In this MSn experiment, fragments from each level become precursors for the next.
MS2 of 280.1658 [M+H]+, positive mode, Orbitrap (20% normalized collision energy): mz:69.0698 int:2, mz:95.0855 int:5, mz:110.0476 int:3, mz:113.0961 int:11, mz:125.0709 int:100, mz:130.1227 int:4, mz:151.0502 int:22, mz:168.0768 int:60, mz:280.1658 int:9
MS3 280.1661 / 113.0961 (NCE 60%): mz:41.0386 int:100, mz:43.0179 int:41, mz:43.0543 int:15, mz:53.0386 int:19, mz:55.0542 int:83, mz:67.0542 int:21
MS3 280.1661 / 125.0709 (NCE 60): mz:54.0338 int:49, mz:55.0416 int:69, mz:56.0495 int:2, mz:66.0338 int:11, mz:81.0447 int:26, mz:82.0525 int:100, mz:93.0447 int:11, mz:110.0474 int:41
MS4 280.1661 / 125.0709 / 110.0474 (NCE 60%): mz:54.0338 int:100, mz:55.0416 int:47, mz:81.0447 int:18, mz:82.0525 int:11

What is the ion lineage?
C14H22N3O3+, minus C7H9N3O2 gives C7H13O+
C14H22N3O3+, minus C8H13NO2 gives C6H9N2O+, minus CH3 gives C5H6N2O+
{"formula": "C14H21N3O3", "smiles": "COc1ncccc1NC(=O)NC1(CC)CCOCC1", "name": "3-(4-ethyloxan-4-yl)-1-(2-methoxypyridin-3-yl)urea"}
